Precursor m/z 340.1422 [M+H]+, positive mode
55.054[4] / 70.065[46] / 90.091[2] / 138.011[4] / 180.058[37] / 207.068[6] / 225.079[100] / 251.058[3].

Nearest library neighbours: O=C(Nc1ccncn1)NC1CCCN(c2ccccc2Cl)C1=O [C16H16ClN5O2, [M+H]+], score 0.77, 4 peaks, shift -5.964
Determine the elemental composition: C16H22ClN3O3
Annotate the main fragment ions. 225.079 C11H14ClN2O+, 207.068 C11H12ClN2+, 180.058 C10H11ClN+, 138.011 C7H5ClN+, 70.065 C4H8N+
Neutral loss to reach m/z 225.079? C5H9NO2
Total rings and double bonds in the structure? 7
Connectivity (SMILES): CCC(CO)NC(=O)NC1CCCN(c2ccccc2Cl)C1=O
Instrument: Orbitrap ID-X
Energy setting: NCE 15/20/60 merged
